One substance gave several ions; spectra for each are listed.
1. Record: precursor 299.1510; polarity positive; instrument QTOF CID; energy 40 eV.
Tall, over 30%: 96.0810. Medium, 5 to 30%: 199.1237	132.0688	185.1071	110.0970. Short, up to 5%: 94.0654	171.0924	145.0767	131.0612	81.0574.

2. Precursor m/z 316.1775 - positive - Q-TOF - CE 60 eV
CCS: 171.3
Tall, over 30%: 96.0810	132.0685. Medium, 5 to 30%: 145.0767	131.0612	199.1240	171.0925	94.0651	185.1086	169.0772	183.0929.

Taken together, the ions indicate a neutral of 315.1703 from 299.1510 as [M+H-NH3]+, 315.1702 from 316.1775 as [M+H]+.
1. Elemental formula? C16H21N5O2
2. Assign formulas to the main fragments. from the [M+H-NH3]+ precursor, 199.1237 C13H15N2+, 185.1071 C12H13N2+, 132.0688 C8H8N2+, 110.0970 C7H12N+, 96.0810 C6H10N+
3. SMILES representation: NC(=O)NC(=O)CN1CCC(Cc2nc3ccccc3[nH]2)CC1
